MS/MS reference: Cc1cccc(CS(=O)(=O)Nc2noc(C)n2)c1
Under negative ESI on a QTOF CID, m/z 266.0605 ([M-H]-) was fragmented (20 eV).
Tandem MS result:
>30%: m/z 169.033 [C8H9O2S-], 209.039, 266.060 [C11H12N3O3S-]
5-30%: m/z 63.963 [O2S-], 97.029
CCS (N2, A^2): 161.8
